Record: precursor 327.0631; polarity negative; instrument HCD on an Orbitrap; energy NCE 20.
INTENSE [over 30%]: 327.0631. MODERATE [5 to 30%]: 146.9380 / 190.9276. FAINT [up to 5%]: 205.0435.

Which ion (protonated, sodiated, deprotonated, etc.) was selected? [M-H]-. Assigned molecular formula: C17H16N2OS2. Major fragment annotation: 205.0435 C10H9N2OS-. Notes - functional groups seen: thioether, benzene ring, thiophene, pyrimidine. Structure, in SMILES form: O=c1[nH]c(SCc2ccccc2)nc2sc3c(c12)CCCC3.
